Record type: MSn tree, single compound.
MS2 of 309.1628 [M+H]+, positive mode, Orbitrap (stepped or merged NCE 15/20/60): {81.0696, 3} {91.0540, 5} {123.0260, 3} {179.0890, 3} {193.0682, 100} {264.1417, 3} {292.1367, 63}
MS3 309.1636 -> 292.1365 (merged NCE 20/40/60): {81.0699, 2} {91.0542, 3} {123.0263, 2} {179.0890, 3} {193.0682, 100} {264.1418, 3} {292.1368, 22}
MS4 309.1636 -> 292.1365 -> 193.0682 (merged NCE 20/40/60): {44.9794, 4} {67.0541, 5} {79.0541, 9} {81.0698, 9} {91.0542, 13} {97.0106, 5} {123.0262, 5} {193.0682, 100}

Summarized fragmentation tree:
C16H25N2O2S+ -(H3N)-> C16H22NO2S+ -(C5H9NO)-> C11H13OS+
1. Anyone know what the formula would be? C16H24N2O2S
2. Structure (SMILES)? CC(C)N(CC(N)=O)C(=O)c1csc(C2CCCCC2)c1
